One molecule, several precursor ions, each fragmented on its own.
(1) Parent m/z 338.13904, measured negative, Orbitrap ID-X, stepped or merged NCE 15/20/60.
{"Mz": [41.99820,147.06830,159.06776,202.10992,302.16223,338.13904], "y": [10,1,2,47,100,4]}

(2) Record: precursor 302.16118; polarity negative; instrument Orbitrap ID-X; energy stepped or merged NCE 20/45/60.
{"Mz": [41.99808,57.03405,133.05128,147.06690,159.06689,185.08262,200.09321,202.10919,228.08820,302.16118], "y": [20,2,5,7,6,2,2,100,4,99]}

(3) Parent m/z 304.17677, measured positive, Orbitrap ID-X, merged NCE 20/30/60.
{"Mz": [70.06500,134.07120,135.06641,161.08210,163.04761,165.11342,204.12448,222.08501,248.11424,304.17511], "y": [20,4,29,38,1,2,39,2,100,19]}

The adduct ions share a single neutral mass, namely 303.1696 from 338.13904 as [M+Cl]-, 303.1685 from 302.16118 as [M-H]-, 303.1695 from 304.17677 as [M+H]+.
Candidate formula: C15H21N5O2
For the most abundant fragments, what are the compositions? from the [M-H]- precursor, 202.10919 C10H12N5-; 159.06689 C8H7N4-; 147.06690 C7H7N4-; 133.05128 C6H5N4-; 41.99808 CNO-
Give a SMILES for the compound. CC(C)(C)OC(=O)N1CCN(c2ncnc3cc[nH]c23)CC1
